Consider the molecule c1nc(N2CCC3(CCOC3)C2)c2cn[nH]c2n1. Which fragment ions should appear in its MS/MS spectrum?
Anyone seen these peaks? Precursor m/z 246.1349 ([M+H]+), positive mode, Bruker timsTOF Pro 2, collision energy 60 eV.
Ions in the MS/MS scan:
strong (>30%): 148.062 [C6H6N5+] 119.036 [C5H3N4+]
medium (5-30%): 121.051 [C5H5N4+] 120.044 93.045 120.057 79.055 [C6H7+] 94.041 136.063 [C5H6N5+] 135.068
weak (<5%): 117.046 91.054 [C7H7+]
Collision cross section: 155.7
